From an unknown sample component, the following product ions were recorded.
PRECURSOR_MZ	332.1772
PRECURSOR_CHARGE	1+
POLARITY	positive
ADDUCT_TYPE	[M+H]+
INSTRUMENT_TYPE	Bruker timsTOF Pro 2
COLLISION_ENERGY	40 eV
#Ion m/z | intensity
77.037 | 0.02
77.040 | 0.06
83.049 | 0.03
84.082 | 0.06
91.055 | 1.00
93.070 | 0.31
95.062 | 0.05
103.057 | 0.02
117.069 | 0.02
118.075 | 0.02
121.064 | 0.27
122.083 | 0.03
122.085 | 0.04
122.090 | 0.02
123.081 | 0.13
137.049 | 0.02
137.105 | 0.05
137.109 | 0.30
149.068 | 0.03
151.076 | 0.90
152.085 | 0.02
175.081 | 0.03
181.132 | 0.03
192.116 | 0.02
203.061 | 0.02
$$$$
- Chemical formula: C18H22FN3O2
- Connectivity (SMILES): COc1cccc(OC)c1CNC1CCN(c2ncccc2F)C1
